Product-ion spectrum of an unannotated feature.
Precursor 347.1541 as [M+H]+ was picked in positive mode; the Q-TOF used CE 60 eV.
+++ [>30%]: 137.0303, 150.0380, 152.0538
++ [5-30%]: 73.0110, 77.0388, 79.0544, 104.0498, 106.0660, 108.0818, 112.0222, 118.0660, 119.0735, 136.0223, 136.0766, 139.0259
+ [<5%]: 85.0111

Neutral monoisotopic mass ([M+H]+): 347.1541 - 1.0073 = 346.1468 Da
Mass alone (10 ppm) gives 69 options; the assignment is C17H22N4O2S, error +1.4 ppm, RDBE 9.
Taking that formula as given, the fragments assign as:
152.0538 C8H10NS+, loss of C9H13N3O2
150.0380 C8H8NS+, loss of C9H15N3O2
137.0303 C7H7NS+, loss of C10H16N3O2
112.0222 C5H6NS+, loss of C12H17N3O2
106.0660 C7H8N+, loss of C10H15N3O2S
Fragment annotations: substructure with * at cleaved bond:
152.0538 *C(c1ncc(C)s1)C1CC1
150.0380 *C(c1ncc(C)s1)C1CC1
137.0303 *c1cnc(C(*)C2CC2)s1
112.0222 *C(*)c1ncc(C)s1
Identified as 3-[cyclopropyl(5-methyl-1,3-thiazol-2-yl)methyl]-1-[(2-methoxy-6-methylpyridin-3-yl)methyl]urea (C17H22N4O2S); SMILES: COc1nc(C)ccc1CNC(=O)NC(c1ncc(C)s1)C1CC1
